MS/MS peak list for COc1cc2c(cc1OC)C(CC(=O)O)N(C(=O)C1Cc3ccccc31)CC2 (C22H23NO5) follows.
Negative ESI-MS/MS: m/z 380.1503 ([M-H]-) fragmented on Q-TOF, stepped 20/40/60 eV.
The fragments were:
103.056 65 C8H7-
119.050 24 C8H7O-
131.051 47 C9H7O-
144.046 102 C9H6NO-
146.037 74 C9H6O2-
146.062 190 C9H8NO-
147.045 792 C9H7O2-
162.069 529 C10H10O2-
177.092 108 C11H13O2-
250.109 999 C13H16NO4-
336.161 396 C21H22NO3-
380.151 795 C22H22NO5-
CCS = 198.4
